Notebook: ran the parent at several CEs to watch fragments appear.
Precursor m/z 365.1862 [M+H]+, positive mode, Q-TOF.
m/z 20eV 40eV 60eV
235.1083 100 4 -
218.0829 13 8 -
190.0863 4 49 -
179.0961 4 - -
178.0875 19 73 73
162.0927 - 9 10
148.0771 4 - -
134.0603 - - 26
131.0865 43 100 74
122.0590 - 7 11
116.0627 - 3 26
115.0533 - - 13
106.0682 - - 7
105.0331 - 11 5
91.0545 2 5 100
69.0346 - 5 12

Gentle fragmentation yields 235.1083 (C12H15N2O3+) as the main ion, while stronger fragmentation makes 91.0545 (C7H7+) the main ion.
- For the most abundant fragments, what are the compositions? 235.1083 C12H15N2O3+; 218.0829 C12H12NO3+; 190.0863 C11H12NO2+; 178.0875 C10H12NO2+; 162.0927 C10H12NO+; 134.0603 C8H8NO+; 131.0865 C10H11+; 122.0590 C7H8NO+
- Composition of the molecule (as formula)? C22H24N2O3
- Write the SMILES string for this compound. O=C(COc1cccc(N2CCCC2=O)c1)NC1CCCc2ccccc21
- Name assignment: 2-[3-(2-oxopyrrolidin-1-yl)phenoxy]-N-(1,2,3,4-tetrahydronaphthalen-1-yl)acetamide
